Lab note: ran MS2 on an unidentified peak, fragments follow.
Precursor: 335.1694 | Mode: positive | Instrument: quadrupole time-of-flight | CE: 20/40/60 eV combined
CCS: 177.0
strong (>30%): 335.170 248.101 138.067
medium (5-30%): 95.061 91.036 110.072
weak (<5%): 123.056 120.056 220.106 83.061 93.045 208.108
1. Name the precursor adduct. [M+H]+
2. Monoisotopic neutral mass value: 334.1617
3. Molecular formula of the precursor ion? C14H22F3N4O2+
4. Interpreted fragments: 248.101 C10H13F3N3O+, 138.067 C6H8N3O+, 95.061 C5H7N2+
5. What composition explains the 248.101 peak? C10H13F3N3O+
6. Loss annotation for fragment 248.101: C4H9NO
7. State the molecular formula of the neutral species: C14H21F3N4O2
8. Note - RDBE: 5
9. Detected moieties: amide; alcohol; tertiary amine; pyrrolidine; pyrazole; trifluoromethyl
10. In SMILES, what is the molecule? Cn1cc(CN2CCC(O)C2)c(C(=O)NC(C)(C)C(F)(F)F)n1
